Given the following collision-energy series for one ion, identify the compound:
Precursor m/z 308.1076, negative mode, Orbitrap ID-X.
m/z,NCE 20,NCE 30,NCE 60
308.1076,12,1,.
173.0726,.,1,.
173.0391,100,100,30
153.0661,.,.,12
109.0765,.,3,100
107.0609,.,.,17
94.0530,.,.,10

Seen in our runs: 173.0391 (C6H9N2O2S-) tops the low-energy scan, 109.0765 (C6H9N2-) tops the high-energy scan.
- Ion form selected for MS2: [M-H]-
- Give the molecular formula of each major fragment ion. 173.0391 C6H9N2O2S-, 109.0765 C6H9N2-, 107.0609 C6H7N2-, 94.0530 C5H6N2-
- Best-fit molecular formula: C14H19N3O3S
- Assigned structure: CCc1ccc(O)c(NS(=O)(=O)c2c(C)nn(C)c2C)c1
